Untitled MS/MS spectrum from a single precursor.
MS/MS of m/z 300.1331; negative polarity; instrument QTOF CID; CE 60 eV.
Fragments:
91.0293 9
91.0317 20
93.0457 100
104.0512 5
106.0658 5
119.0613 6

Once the [M-H]- adduct is accounted for, M = 300.1331 + 1.0073 = 301.1404 Da.
Mass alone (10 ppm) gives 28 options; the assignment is C14H18F3N3O, error +0.6 ppm, RDBE 6.
With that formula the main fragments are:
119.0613 C7H7N2-, loss of C7H10F3NO
93.0457 C5H5N2-, loss of C9H12F3NO
91.0293 C5H3N2-, loss of C9H14F3NO
Substructure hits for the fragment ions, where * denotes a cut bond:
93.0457 *Nc1ncccc1*
91.0293 *Nc1ncccc1*
Matched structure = N-methyl-2-{[3-(trifluoromethyl)cyclohexyl]amino}pyridine-3-carboxamide, C14H18F3N3O, CNC(=O)c1cccnc1NC1CCCC(C(F)(F)F)C1
